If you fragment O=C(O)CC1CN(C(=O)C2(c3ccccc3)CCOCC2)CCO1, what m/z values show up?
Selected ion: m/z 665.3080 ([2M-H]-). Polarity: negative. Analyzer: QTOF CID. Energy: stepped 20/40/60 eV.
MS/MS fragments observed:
MZ 161.097 INT 15 C11H13O-
MZ 205.087 INT 3 C12H13O3-
MZ 248.129 INT 4 C14H18NO3-
MZ 332.150 INT 100 C18H22NO5-
